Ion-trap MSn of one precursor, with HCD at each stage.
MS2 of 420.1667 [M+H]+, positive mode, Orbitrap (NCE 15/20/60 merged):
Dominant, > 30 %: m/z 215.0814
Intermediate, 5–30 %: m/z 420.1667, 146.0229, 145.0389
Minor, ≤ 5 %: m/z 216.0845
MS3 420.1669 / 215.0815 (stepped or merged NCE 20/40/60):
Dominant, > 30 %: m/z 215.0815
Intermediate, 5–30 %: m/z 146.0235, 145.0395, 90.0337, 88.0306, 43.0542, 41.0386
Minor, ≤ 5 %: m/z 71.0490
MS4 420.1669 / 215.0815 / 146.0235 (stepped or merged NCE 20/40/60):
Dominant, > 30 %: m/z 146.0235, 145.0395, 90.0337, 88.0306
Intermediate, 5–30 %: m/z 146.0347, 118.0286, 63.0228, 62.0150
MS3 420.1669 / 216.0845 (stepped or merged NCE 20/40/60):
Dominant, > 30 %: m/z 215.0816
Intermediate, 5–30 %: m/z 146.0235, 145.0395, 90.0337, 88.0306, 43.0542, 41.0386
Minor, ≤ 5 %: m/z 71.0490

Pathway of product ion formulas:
C22H22N5O4+, minus C10H11N3O2 gives C12H11N2O2+
formula	C22H21N5O4
smiles	CC(C)c1nc(-c2ccc(C(=O)NCc3noc(COc4ccccc4)n3)cc2)no1
name	N-{[5-(PHENOXYMETHYL)-1,2,4-OXADIAZOL-3-YL]METHYL}-4-[5-(PROPAN-2-YL)-1,2,4-OXADIAZOL-3-YL]BENZAMIDE
